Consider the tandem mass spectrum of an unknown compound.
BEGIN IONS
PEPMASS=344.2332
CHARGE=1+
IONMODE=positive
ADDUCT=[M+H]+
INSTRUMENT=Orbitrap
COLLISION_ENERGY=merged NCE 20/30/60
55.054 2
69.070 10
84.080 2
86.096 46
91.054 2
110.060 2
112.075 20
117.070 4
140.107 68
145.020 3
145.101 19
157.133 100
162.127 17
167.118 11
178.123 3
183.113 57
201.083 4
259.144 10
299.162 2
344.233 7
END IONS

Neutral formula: C20H29N3O2
Which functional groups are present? amide, urea, benzene ring, piperidine
Tentative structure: C(=O)(CCNC(=O)NCC1CCCc2ccccc21)N1CCCCC1
Molecule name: 1-[3-oxo-3-(piperidin-1-yl)propyl]-3-[(1,2,3,4-tetrahydronaphthalen-1-yl)methyl]urea
